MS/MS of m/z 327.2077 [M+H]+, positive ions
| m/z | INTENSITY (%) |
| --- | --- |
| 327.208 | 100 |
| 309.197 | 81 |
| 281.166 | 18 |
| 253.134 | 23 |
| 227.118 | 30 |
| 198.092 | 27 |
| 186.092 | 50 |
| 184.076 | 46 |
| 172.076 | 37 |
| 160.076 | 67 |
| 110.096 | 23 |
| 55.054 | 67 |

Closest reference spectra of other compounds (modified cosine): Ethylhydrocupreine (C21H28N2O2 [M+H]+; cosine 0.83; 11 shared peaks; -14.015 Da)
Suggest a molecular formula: C20H26N2O2
What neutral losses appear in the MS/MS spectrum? H2O (water) to 309.197
Superclass/class: Alkaloids and derivatives / Cinchona alkaloids
Identify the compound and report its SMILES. CCC1CN2CCC1CC2C(O)c1ccnc2ccc(OC)cc12
Taxonomic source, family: Rubiaceae
Instrument: Orbitrap ID-X
Energy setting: NCE 45%
